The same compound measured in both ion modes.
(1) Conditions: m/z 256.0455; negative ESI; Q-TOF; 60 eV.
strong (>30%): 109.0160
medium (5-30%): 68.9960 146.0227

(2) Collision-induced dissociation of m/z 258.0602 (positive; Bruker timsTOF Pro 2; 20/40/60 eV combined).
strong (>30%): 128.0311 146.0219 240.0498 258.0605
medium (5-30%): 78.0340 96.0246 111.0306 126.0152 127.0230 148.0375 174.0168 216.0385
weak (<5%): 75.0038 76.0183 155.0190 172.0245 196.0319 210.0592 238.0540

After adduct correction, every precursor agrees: 257.0528 from 256.0455 as [M-H]-; 257.0529 from 258.0602 as [M+H]+.
- State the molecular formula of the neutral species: C9H6F3N5O
- Key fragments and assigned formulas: from the [M-H]- precursor, 146.0227 C6H3F3N-, 109.0160 C3HN4O-, 68.9960 CF3-
- Candidate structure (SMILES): O=C(Nc1nnc[nH]1)c1ccc(C(F)(F)F)nc1
